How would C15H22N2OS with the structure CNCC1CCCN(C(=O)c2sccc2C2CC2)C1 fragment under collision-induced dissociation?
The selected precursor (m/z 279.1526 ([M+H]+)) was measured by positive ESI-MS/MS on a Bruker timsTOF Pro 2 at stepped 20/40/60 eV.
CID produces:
77.040;10
79.055;14
123.027;100
151.022;61
153.038;8
155.119;14
248.111;13
279.153;100
CCS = 165.3
